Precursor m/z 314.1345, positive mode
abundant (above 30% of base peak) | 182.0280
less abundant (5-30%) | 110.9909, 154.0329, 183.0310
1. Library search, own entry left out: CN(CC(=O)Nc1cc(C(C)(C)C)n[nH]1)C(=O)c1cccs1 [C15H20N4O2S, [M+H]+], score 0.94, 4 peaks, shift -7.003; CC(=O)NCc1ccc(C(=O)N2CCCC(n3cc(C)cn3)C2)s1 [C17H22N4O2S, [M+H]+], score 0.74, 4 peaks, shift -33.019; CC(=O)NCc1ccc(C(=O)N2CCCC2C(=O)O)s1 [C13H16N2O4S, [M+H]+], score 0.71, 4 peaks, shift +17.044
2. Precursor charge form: [M+H]+
3. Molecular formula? C14H20FN3O2S
4. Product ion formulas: 182.0280 C8H8NO2S+
5. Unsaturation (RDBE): 6
6. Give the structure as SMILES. CN(CC(=O)N1CCNCC(C)(F)C1)C(=O)c1ccsc1
7. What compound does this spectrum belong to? N-[2-(6-fluoro-6-methyl-1,4-diazepan-1-yl)-2-oxoethyl]-N-methylthiophene-3-carboxamide
8. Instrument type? Bruker timsTOF Pro 2
9. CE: 20 eV
10. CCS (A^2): 169.6
